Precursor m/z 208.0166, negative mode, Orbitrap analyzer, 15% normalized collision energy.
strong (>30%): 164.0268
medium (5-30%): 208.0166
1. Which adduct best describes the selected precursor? [M-H]-
2. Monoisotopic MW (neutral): 209.0244
3. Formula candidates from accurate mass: C8H4FN3O3 (+1.0 ppm), C9H8NO3P (-1.5 ppm), C6H6F3N3S (+2.0 ppm), C10H8ClNO2 (-2.3 ppm), C5H5F2N3O4 (-4.5 ppm); 6 CHNOPSFCl formulas within 5 ppm
4. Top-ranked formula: C10H8ClNO2
5. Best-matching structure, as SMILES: Cc1ccc2[nH]c(C(=O)O)c(Cl)c2c1
